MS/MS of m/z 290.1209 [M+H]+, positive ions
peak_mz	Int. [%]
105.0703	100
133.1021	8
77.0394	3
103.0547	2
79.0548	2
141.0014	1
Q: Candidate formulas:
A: C16H19NO2S (-0.1 ppm), C13H20FNO3S (-4.0 ppm), C13H18ClF2N3 (-7.3 ppm), C12H19NO7 (-8.7 ppm), C8H20FN3O5S (+9.9 ppm); 27 CHNOPSFCl formulas within 10 ppm
Q: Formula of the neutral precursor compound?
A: C16H19NO2S
Q: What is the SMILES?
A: Cc1ccccc1CC(C)NS(=O)(=O)c1ccccc1
Q: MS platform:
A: Bruker timsTOF Pro 2
Q: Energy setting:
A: 40 eV
Q: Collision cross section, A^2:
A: 170.4
